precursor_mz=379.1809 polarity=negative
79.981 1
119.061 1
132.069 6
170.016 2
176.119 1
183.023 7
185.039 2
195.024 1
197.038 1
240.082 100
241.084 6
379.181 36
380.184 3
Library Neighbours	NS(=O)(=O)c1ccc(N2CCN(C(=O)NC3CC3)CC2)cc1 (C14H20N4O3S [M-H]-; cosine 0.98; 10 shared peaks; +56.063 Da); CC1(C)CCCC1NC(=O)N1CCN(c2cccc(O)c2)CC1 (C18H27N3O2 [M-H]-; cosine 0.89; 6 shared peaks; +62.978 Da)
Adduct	[M-H]-
Formula	C18H28N4O3S
Fragments	183.023 C7H7N2O2S-; 132.069 C8H8N2-
Groups	aniline nitrogen; sulfonamide; urea; benzene ring; piperazine
Smiles	CC1(C)CCCC1NC(=O)N1CCN(c2ccc(S(N)(=O)=O)cc2)CC1
Instrument	Bruker timsTOF Pro 2
Collision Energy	stepped 20/40/60 eV
Ccs	212.8
